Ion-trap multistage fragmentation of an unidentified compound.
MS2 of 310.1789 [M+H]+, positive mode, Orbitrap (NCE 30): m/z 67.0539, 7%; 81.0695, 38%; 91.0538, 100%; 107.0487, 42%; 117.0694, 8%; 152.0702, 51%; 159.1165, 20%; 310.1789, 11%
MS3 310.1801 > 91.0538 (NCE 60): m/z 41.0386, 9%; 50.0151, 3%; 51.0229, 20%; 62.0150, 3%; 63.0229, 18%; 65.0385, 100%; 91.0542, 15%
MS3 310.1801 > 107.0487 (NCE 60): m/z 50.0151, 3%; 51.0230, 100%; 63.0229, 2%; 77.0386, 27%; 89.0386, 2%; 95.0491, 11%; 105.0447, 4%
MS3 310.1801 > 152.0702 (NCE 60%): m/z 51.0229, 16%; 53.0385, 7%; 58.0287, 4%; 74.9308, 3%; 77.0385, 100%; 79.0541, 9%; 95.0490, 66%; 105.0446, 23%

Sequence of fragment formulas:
C20H24NO2+ -(C13H17NO2)-> C7H7+
C20H24NO2+ -(C13H17NO)-> C7H7O+
C20H24NO2+ -(C12H14)-> C8H10NO2+
{"formula": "C20H23NO2", "smiles": "O=C(COc1ccccc1)NCC1(c2ccccc2)CCCC1"}
